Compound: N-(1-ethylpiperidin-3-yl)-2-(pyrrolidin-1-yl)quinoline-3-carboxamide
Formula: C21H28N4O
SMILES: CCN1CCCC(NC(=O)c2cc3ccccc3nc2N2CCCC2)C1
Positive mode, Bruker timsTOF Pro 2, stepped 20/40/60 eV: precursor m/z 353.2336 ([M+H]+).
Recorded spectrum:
84.082 37 C5H10N+
112.113 153 C7H14N+
128.050 58 C9H6N+
180.082 62 C13H10N+
181.078 36 C12H9N2+
182.084 22 C12H10N2+
197.072 50 C12H9N2O+
206.085 83 C14H10N2+
207.093 270 C14H11N2+
225.103 782 C14H13N2O+
353.235 999 C21H29N4O+
CCS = 191.1
